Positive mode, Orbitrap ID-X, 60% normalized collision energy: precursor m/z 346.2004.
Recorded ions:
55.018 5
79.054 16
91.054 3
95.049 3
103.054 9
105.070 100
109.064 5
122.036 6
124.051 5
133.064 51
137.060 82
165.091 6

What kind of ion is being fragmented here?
[M+NH4]+
exact_mass_neutral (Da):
328.1675
What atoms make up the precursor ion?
C20H28NO4+
Which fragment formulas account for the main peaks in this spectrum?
137.060 C8H9O2+; 133.064 C9H9O+; 105.070 C8H9+
m/z 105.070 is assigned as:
C8H9+
Precursor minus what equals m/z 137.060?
C12H19NO2
Are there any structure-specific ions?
91.054 = benzyl/tropylium
Formula:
C20H24O4
How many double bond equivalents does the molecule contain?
9
What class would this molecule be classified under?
Methoxyphenols
Annotated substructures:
phenol; methoxy; benzene ring
Assigned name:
2-methoxy-4-{2-[2-methoxy-4-(prop-2-en-1-yl)phenoxy]propyl}phenol
Best-matching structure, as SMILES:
c1(CC=C)ccc(OC(C)Cc2ccc(O)c(OC)c2)c(OC)c1
